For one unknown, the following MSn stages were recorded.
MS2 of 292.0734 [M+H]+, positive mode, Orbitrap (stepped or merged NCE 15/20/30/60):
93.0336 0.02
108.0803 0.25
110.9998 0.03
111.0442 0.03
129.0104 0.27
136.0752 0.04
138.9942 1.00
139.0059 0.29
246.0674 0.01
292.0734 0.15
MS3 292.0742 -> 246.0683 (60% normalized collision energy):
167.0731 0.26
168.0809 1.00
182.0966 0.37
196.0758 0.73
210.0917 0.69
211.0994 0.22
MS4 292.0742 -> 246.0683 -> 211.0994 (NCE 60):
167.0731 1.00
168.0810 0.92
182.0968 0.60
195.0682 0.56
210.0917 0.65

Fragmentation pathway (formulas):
C15H15ClNO3+ -(CH2O2)-> C14H13ClNO+ -(Cl)-> C14H13NO+
1. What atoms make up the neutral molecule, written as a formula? C15H14ClNO3
2. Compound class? Carbonyl compounds
3. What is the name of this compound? zomepirac
4. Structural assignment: Cc1cc(CC(=O)O)n(C)c1C(=O)c1ccc(Cl)cc1
